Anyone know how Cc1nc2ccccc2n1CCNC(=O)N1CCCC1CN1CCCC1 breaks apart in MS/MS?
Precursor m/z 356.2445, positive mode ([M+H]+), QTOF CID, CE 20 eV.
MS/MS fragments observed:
mz, rel. int.
84.081, 2
155.155, 53
202.098, 47
224.176, 21
356.246, 100
CCS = 174.5
